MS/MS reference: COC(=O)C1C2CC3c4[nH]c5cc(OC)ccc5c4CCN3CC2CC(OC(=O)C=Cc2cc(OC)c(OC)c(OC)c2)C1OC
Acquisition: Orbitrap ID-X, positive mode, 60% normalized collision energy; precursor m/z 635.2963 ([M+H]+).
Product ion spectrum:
m/z & интенсивность \\
147.0440 & 21 \\
162.0674 & 31 \\
174.0914 & 100 \\
178.0627 & 33 \\
190.0624 & 82 \\
193.0861 & 65 \\
206.0572 & 34 \\
221.0813 & 64 \\
